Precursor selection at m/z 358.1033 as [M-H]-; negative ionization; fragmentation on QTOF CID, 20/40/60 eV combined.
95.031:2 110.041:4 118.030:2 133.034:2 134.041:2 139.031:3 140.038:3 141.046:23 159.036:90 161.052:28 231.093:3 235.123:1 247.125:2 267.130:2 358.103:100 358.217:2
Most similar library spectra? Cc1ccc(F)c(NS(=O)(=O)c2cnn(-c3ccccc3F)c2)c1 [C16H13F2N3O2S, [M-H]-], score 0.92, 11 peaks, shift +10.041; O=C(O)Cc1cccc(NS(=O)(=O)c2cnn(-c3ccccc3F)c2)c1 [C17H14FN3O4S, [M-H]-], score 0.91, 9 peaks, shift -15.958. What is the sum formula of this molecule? C18H18FN3O2S. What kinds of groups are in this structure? aniline nitrogen, sulfonamide, benzene ring, pyrazole, aryl fluoride. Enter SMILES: CC(C)c1ccccc1NS(=O)(=O)c1cnn(-c2ccccc2F)c1.
